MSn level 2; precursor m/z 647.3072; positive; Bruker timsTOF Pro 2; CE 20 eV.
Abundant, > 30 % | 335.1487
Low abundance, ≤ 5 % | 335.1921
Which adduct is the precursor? [2M+Na]+. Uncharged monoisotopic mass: 312.1586. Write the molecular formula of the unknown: C17H20N4O2.
